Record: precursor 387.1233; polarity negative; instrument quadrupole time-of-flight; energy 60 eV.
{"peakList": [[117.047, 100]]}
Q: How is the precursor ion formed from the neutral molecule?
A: [M+HCOO]-
Q: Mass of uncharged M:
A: 342.1247
Q: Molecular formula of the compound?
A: C18H19ClN4O
Q: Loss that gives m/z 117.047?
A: C12H15ClN2O3
Q: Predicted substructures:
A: urea; benzene ring; imidazole; aryl chloride
Q: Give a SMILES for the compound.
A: N(CCCn1cnc2ccccc21)C(=O)NCc1ccc(Cl)cc1
Q: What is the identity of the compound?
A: 3-[3-(1H-1,3-benzodiazol-1-yl)propyl]-1-[(4-chlorophenyl)methyl]urea
